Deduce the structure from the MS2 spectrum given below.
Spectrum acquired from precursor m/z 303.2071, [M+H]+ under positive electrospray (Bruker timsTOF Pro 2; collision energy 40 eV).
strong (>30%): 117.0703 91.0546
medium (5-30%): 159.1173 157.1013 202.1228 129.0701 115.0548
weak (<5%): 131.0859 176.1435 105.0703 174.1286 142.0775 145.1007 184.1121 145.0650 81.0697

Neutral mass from [M+H]+: 303.2071 - 1.0073 = 302.1998 Da.
Candidate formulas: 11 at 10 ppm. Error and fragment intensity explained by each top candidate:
C11H26N8S -1.0 ppm, 24%
C18H26N2O2 +1.3 ppm, 100%
C8H24F2N8O2 +2.6 ppm, 14%
C11H23FN8O +6.4 ppm, 41%
C16H25F3N2 +9.4 ppm, 26%
Fragment-based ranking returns C18H26N2O2; error = +1.3 ppm, RDBE = 7.
Here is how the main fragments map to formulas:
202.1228 C13H16NO+, loss of C5H11NO
159.1173 C12H15+, loss of C6H12N2O2
157.1013 C12H13+, loss of C6H14N2O2
129.0701 C10H9+, loss of C8H18N2O2
117.0703 C9H9+, loss of C9H18N2O2
115.0548 C9H7+, loss of C9H20N2O2
91.0546 C7H7+, loss of C11H20N2O2; benzyl/tropylium
Rough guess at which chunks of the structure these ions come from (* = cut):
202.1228 *C(=O)N1CCC(c2ccccc2)C(C)C1
159.1173 *CCC(c1ccccc1)C(C)C*
157.1013 *CCC(c1ccccc1)C(C)C*
91.0546 *C(*)c1ccccc1
These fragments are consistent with 3-methyl-N-[(oxolan-2-yl)methyl]-4-phenylpiperidine-1-carboxamide, C18H26N2O2 (CC1CN(C(=O)NCC2CCCO2)CCC1c1ccccc1).
